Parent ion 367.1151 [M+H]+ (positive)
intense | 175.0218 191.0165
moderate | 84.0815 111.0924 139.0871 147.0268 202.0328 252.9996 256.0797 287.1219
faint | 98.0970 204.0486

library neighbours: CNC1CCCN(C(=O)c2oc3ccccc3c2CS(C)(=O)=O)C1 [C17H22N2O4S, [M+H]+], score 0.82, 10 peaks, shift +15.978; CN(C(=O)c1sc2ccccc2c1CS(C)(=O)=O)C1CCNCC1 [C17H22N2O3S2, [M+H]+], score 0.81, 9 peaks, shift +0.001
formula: C17H22N2O3S2
fragments: 287.1219 C16H19N2OS+; 256.0797 C15H14NOS+; 252.9996 C11H9O3S2+; 175.0218 C10H7OS+; 84.0815 C5H10N+
rdbe: 8
groups: amide; sulfone; secondary amine; benzene ring; piperidine; thiophene
name: 1-[3-(methanesulfonylmethyl)-1-benzothiophene-2-carbonyl]-N-methylpiperidin-3-amine
smiles: C1(NC)CCCN(C(=O)c2sc3ccccc3c2CS(C)(=O)=O)C1
instrument: Bruker timsTOF Pro 2
collision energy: 40 eV
ccs: 177.4
